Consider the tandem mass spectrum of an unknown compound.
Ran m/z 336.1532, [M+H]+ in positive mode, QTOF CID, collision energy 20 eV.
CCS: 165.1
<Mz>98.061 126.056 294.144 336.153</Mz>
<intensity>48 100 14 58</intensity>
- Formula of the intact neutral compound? C14H20F3N3O3
- Write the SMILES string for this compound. CC(=O)NC1CCC(C(F)(F)F)N(C(=O)CN2CCCC2=O)C1
- Exam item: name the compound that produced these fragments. N-{1-[2-(2-oxopyrrolidin-1-yl)acetyl]-6-(trifluoromethyl)piperidin-3-yl}acetamide
